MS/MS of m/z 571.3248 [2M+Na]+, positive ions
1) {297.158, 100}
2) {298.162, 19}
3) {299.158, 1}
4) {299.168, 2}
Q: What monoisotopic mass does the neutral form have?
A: 274.1681
Q: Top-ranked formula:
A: C16H22N2O2
Q: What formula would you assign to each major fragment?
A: 297.158 C16H22N2NaO2+
Q: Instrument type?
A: Bruker timsTOF Pro 2
Q: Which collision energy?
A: 20 eV
Q: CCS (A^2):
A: 245.8
